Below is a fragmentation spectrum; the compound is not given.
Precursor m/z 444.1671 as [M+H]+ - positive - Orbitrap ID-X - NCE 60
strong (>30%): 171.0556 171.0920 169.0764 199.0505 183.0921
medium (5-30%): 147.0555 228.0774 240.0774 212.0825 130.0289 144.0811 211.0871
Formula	C24H21N5O4
Groups	lactam; secondary amine; benzene ring; pyrimidine
Name	Cottoquinazoline F
Smiles	c1ccc2c(=O)n3c(nc2c1)C1OC2(CC3C(=O)N1C)c1ccccc1N1C(=O)C(C)NC12
